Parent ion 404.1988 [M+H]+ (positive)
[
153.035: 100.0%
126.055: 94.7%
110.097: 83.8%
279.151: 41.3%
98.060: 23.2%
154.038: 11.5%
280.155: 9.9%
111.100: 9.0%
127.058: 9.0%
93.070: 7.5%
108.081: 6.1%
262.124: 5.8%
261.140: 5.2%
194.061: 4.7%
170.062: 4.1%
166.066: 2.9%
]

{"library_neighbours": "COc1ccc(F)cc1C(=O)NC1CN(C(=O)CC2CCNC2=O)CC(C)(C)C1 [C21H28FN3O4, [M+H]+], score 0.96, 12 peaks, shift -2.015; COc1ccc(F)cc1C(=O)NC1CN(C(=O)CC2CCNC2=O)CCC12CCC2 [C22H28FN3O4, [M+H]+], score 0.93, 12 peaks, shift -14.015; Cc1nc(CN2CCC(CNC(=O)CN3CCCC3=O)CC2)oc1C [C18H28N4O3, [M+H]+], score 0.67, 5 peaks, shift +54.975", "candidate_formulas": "C21H26FN3O4 (+2.0 ppm), C19H31F2N3S2 (-3.0 ppm), C16H26F5N3O3 (+5.2 ppm); 98 CHNOPSFCl formulas within 10 ppm", "formula": "C21H26FN3O4", "precursor_ion": "C21H27FN3O4+", "fragments": "279.151 C15H20FN2O2+, 153.035 C8H6FO2+, 126.055 C6H8NO2+, 110.097 C7H12N+, 98.060 C5H8NO+", "smiles": "Fc1ccc(OC)c(C(=O)NC2CN(C(=O)CC3CCNC3=O)CC3(CC3)C2)c1", "name": "5-fluoro-2-methoxy-N-{5-[2-(2-oxopyrrolidin-3-yl)acetyl]-5-azaspiro[2.5]octan-7-yl}benzamide", "instrument": "Bruker timsTOF Pro 2", "collision_energy": "40 eV", "ccs": "194.1"}
